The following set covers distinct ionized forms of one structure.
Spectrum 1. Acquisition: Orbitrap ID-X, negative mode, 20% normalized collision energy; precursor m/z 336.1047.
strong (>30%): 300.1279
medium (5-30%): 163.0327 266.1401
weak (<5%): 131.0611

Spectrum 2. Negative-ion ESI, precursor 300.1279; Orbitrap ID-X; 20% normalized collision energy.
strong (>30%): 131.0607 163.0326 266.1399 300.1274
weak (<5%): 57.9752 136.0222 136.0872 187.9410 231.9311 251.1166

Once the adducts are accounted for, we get 301.1353 from 336.1047 as [M+Cl]-; 301.1352 from 300.1279 as [M-H]-.
- Molecular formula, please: C15H19N5S
- Formula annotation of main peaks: from the [M+Cl]- precursor, 300.1279 C15H18N5S-
- Putative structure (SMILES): Cc1ccc(NC(=S)NN(C)c2nc(C)cnc2C)cc1
